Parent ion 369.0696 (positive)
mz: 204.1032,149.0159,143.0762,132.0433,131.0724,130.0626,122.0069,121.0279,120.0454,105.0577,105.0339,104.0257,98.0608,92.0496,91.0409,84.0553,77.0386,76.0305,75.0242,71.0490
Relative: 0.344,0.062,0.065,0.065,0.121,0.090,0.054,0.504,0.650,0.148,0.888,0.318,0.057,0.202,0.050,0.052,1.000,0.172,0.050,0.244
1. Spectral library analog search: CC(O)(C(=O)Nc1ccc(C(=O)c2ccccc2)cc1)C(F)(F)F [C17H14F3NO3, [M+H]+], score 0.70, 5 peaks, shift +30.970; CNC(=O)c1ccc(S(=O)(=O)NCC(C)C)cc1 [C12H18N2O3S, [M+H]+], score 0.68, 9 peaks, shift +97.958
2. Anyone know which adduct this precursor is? [M+H]+
3. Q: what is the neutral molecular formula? C14H16N4O4S2
4. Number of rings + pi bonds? 9
5. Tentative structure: O=C(Nc1nncs1)c1ccc(S(=O)(=O)NCC2CCCO2)cc1
6. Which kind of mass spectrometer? Bruker timsTOF Pro 2
7. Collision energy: 60 eV
8. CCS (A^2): 198.6
